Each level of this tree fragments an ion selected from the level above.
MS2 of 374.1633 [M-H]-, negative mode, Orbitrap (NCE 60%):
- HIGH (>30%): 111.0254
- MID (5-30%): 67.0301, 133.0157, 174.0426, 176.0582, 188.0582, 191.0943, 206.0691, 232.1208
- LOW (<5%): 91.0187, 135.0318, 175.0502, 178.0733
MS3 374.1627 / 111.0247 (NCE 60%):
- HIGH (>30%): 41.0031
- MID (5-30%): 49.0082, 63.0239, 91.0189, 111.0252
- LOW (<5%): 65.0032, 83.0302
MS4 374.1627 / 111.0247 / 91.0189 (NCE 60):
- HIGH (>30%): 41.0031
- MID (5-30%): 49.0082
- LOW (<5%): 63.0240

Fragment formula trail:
C18H21FN5O3-, minus C12H17N5O2 gives C6H4FO-, minus FH gives C6H3O-
{"formula": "C18H22FN5O3", "smiles": "CC(C)(C)n1ncc2c(=O)[nH]c(NCC(O)COc3ccc(F)cc3)nc21"}
